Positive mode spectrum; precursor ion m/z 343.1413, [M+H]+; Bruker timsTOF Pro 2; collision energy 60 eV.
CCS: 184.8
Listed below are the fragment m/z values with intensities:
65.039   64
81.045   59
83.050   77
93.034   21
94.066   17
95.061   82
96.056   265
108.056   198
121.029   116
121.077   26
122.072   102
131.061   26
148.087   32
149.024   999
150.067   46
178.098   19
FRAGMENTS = 149.024 C8H5O3+; 108.056 C5H6N3+; 96.056 C4H6N3+
FORMULA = C17H18N4O4
NAME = N-[(3S,4S)-3-[(pyrimidin-4-yl)amino]oxan-4-yl]-1,3-dioxaindane-4-carboxamide
SMILES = O=C(NC1CCOCC1Nc1ccncn1)c1cccc2c1OCO2
